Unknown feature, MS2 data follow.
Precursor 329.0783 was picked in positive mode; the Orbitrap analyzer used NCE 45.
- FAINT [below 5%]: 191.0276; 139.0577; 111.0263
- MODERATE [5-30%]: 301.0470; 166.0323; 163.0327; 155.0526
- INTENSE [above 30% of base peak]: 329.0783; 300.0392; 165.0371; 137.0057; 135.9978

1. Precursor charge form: [M+H]+
2. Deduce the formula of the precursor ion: C17H17N2OS2+
3. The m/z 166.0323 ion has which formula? C8H8NOS+
4. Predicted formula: C17H16N2OS2
5. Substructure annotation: amide, thioether, benzene ring, thiazole
6. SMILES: CCSc1cccc(C(=O)Nc2ccc3nc(C)sc3c2)c1
